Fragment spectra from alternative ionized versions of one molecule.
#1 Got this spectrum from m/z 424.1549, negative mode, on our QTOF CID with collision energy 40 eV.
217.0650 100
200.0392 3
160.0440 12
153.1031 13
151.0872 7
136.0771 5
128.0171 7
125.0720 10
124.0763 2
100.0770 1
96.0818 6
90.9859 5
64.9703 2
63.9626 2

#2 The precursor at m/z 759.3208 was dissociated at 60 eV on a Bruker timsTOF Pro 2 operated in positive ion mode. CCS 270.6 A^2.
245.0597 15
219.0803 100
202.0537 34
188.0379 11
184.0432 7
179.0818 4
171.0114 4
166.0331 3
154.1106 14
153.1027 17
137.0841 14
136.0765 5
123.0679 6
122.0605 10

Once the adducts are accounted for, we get 379.1567 from 424.1549 as [M+HCOO]-; 379.1568 from 759.3208 as [2M+H]+.
{"formula": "C18H25N3O4S", "fragments": "from the [2M+H]+ precursor, 202.0537 C8H12NO3S+; 188.0379 C7H10NO3S+; 184.0432 C8H10NO2S+; 153.1027 C8H13N2O+; 122.0605 C7H8NO+", "smiles": "CNC(=O)C1CCS(=O)(=O)C12CN(C(=O)NCCc1cccc(C)c1)C2"}
